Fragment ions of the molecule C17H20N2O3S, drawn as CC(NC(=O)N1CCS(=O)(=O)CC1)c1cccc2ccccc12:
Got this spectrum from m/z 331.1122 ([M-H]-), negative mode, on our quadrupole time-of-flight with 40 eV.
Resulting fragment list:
[134.0280] 999 C4H8NO2S-
[127.0559] 885 C10H7-
[63.9635] 849 O2S-
[196.0760] 201 C13H10NO-
[181.0542] 100 C12H7NO-
CCS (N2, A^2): 179.0
